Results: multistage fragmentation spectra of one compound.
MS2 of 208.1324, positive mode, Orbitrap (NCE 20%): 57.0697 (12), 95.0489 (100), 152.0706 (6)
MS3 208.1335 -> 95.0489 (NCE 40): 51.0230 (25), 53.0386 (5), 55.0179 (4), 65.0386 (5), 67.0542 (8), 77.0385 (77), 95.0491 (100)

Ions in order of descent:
C12H18NO2+ -(C6H11NO)-> C6H7O+
1. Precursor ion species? [M+H]+
2. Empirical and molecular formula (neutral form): C12H17NO2
3. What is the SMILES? CCC(C)c1ccccc1OC(=O)NC
4. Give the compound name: Fenobucarb
